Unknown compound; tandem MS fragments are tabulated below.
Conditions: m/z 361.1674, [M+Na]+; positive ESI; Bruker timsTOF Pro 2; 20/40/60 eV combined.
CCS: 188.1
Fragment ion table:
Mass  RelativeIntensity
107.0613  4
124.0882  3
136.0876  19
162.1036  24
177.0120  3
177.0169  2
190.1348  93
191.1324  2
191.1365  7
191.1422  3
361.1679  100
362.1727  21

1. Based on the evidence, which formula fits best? C16H26N4O2S
2. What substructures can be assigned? aniline nitrogen; sulfonamide; piperidine; pyrimidine
3. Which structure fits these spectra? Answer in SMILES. Cc1cnc(N2CCCC(S(=O)(=O)NC3CCCC3)C2)nc1C
